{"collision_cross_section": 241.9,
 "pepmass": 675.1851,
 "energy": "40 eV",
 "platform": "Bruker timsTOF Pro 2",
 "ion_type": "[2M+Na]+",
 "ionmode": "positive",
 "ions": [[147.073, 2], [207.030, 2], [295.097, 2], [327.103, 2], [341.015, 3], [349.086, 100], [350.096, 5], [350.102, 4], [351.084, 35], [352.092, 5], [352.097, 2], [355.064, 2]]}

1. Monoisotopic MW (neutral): 326.0968
2. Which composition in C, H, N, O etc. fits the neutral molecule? C14H19ClN4OS
3. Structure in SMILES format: Cc1nnc(C(NC(=O)CCc2ccc(Cl)s2)C(C)C)[nH]1
4. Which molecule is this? 3-(5-chlorothiophen-2-yl)-N-[2-methyl-1-(5-methyl-4H-1,2,4-triazol-3-yl)propyl]propanamide
